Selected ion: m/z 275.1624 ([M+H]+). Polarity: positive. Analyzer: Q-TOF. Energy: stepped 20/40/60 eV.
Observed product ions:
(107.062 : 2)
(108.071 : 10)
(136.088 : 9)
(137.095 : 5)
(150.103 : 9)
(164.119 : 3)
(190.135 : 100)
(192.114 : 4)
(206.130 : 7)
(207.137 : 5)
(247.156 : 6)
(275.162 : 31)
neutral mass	274.1542
precursor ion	C13H19N6O+
formula	C13H18N6O
groups	alcohol, aniline nitrogen, pyrrolidine, pyrimidine
smiles	Cc1cc(N2CCC(O)(Cn3ccnn3)C2)nc(C)n1
